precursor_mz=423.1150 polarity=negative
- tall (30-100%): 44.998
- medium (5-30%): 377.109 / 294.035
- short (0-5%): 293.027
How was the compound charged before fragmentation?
[M+HCOO]-
Neutral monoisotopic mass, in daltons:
378.1167
Formula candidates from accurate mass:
C17H16F6N2O (+0.3 ppm), C17H22N4O2S2 (-4.3 ppm), C15H16F2N8S (-5.0 ppm); 68 CHNOPSFCl formulas within 5 ppm
Top-ranked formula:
C17H16F6N2O
Neutral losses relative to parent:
CH2O2 (formic acid from the adduct) to 377.109
Q: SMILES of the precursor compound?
OC(c1cc(C(F)(F)F)nc2c(C(F)(F)F)cccc12)C1CCCCN1
Putative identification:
mefloquine
MS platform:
Orbitrap ID-X
Which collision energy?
NCE 20
